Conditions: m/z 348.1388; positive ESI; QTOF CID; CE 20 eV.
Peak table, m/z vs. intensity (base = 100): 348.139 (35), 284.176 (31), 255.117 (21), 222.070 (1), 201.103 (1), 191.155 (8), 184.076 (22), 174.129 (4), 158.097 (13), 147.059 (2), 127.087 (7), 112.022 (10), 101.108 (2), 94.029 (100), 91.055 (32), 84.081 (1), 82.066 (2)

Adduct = [M+H]+
Neutral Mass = 347.1304
Candidate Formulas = C17H21N3O3S (+3.3 ppm), C10H21F3N5O3P (-5.4 ppm), C18H22NO4P (+8.3 ppm); 70 CHNOPSFCl formulas within 10 ppm
Formula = C17H21N3O3S
Fragments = 255.117 C12H19N2O2S+, 94.029 C5H4NO+, 91.055 C7H7+
Smiles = O=C(NC1CCN(S(=O)(=O)Cc2ccccc2)CC1)c1cc[nH]c1
